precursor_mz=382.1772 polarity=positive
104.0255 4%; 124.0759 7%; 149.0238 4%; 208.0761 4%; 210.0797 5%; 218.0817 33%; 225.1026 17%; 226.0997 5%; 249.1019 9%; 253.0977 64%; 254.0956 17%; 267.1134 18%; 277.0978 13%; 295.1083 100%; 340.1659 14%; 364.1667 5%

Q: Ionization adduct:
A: [M+H]+
Q: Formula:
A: C21H23N3O4
Q: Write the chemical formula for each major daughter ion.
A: 295.1083 C17H15N2O3+; 253.0977 C15H13N2O2+; 218.0817 C12H12NO3+
Q: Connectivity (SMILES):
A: CC(=O)Nc1cccc(NC(=O)c2ccc(C(=O)N3CCOCC3)cc2)c1C
Q: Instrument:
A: Bruker timsTOF Pro 2
Q: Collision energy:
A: 40 eV
Q: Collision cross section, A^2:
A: 189.0
